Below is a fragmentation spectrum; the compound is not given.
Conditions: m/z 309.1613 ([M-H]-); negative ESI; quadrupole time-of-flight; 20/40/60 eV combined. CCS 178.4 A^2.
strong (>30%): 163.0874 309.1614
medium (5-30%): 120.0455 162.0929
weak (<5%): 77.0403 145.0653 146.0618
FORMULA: C19H22N2O2
SMILES: CC(CC(=O)NCCNC(=O)c1ccccc1)c1ccccc1
